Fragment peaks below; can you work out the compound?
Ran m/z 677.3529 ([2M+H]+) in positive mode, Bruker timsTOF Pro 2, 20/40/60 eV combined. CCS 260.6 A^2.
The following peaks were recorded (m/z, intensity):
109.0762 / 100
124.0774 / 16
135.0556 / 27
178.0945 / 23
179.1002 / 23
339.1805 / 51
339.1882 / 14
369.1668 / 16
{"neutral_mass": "338.1743", "precursor_ion": "C38H45N8O4+", "formula": "C19H22N4O2", "smiles": "Cc1cnccc1NC(=O)NCc1ccc(CN2CCCC2=O)cc1"}
